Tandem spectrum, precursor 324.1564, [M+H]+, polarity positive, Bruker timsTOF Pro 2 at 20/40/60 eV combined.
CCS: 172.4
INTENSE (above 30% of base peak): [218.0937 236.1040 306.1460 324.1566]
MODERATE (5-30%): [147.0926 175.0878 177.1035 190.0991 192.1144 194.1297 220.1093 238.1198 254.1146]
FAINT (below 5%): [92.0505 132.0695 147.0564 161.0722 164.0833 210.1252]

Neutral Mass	323.1481
Precursor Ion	C15H22N3O5+
Fragments	306.1460 C15H20N3O4+, 236.1040 C11H14N3O3+, 220.1093 C11H14N3O2+, 218.0937 C11H12N3O2+, 175.0878 C10H11N2O+
Neutral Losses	H2O (water) to 306.1460
Formula	C15H21N3O5
Rdbe	7
Groups	carboxylic acid, carbamate, piperidine, imidazole
Smiles	O(C(=O)N1CCC(c2nc(C)c(C(=O)O)[nH]2)CC1)C1CCOC1
